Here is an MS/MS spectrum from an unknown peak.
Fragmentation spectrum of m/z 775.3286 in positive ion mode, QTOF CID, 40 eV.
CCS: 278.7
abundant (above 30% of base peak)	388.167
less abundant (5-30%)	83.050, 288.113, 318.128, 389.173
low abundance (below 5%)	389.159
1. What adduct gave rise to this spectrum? [2M+H]+
2. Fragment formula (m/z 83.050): C5H7O+
3. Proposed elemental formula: C20H22FN3O4
4. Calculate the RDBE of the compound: 11
5. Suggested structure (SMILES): CCC1CN(C(=O)c2ccc(=O)n(-c3ccc(F)cc3)n2)CC2(CCOC2)O1
